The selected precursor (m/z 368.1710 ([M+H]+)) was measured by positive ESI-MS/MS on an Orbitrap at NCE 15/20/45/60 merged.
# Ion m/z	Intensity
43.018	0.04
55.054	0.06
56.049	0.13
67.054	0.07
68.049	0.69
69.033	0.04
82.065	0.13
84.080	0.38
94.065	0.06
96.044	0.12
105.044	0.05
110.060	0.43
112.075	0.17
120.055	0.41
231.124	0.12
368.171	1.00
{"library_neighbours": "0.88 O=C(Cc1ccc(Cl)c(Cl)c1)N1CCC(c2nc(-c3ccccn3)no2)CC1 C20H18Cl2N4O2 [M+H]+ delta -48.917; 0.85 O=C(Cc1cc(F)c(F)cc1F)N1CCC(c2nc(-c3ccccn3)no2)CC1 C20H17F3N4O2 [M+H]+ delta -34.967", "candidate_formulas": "C14H22ClN9O (+0.4 ppm), C11H22F5N5O3 (-1.5 ppm), C19H21N5O3 (-2.0 ppm), C12H27ClN7O2P (-4.1 ppm), C12H26N5O6P (+4.5 ppm); 29 CHNOPSFCl formulas within 5 ppm", "formula": "C19H21N5O3", "fragments": "120.055 C6H6N3+; 112.075 C6H10NO+; 110.060 C6H8NO+; 84.080 C5H10N+; 68.049 C4H6N+", "smiles": "Cc1noc(C)c1CC(=O)N1CCC(c2nc(-c3ccccn3)no2)CC1"}
